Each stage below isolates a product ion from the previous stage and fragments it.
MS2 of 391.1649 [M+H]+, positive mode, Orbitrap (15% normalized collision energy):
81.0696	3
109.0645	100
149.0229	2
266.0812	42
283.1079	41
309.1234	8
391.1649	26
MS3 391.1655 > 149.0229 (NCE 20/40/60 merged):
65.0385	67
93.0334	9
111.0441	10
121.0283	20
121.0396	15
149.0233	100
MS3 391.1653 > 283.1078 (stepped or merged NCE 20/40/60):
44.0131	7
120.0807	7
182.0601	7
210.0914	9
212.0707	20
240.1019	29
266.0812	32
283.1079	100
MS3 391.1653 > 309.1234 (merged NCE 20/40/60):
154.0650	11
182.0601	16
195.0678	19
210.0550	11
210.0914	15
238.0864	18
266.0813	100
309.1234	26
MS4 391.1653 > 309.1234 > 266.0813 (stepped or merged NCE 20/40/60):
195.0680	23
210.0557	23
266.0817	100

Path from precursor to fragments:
C23H23N2O4+ -(C7H8O)-> C16H15N2O3+
C23H23N2O4+ -(C5H6O)-> C18H17N2O3+ -(C2H5N)-> C16H12NO3+
- Formula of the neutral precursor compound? C23H22N2O4
- Name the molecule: 10-ETHYL-N-[1-(2-FURYL)-2-PROPANYL]-11-OXO-10,11-DIHYDRODIBENZO[B,F][1,4]OXAZEPINE-8-CARBOXAMIDE
- Which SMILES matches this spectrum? CCN1C(=O)c2ccccc2Oc2ccc(C(=O)NC(C)Cc3ccco3)cc21
